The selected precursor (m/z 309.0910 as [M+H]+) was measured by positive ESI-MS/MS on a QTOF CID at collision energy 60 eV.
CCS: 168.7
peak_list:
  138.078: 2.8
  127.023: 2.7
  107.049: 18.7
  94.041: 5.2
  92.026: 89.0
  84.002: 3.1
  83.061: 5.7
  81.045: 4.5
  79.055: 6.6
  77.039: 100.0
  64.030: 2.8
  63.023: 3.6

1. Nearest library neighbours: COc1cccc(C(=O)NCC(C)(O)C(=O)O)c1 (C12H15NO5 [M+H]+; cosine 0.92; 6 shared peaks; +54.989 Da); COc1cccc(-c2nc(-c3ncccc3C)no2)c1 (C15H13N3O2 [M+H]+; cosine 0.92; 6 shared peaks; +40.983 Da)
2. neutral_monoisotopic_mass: 308.0831
3. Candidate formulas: C10H19ClF2O6 (-0.3 ppm), C14H16N2O4S (+2.1 ppm), C11H15ClF2N4O2 (-4.7 ppm), C16H17ClO4 (+7.1 ppm), C15H17O5P (+7.7 ppm); 62 CHNOPSFCl formulas within 10 ppm
4. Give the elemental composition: C14H16N2O4S
5. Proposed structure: COc1cccc(S(=O)(=O)C(C)c2nc(C3CC3)no2)c1
